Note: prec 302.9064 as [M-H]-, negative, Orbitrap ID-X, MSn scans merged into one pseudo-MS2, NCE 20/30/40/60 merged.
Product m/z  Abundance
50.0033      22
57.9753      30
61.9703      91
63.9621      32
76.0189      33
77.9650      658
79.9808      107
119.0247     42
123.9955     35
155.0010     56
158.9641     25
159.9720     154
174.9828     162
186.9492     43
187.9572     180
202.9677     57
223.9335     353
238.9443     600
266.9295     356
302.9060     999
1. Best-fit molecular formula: C6H6Cl2N2O4S2
2. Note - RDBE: 4
3. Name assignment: dichlorphenamide
4. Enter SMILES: NS(=O)(=O)c1cc(Cl)c(Cl)c(S(N)(=O)=O)c1
